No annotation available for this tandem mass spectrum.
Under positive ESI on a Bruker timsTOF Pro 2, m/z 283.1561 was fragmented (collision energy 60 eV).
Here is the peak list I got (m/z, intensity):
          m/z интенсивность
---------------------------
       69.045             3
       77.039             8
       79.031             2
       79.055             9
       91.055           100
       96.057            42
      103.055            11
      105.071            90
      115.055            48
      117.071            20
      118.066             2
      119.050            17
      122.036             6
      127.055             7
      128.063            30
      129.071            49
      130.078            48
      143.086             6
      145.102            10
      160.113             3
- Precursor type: [M+H]+
- State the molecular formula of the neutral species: C16H18N4O
- What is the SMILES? Cc1ccccc1C1CCCN1C(=O)Nc1ccncn1
